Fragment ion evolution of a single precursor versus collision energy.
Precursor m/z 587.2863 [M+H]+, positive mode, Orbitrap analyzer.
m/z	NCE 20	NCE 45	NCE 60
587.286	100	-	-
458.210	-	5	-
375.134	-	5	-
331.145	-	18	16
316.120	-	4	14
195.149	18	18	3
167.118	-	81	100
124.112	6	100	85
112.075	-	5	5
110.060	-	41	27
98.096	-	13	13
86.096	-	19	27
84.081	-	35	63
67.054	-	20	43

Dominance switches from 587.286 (C33H39N4O6+) to 167.118 (C9H15N2O+) across the collision energy range.
Chemical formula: C33H38N4O6. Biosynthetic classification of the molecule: Alkaloids; Tryptophan alkaloids. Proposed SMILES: CCc1c2c(nc3ccc(OC(=O)N4CCC(N5CCCCC5)CC4)cc13)-c1cc3c(c(=O)n1C2)COC(=O)C3(O)CC. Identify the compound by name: irinotecan. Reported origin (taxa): Taiwanofungus camphoratus, Glycyrrhiza glabra.
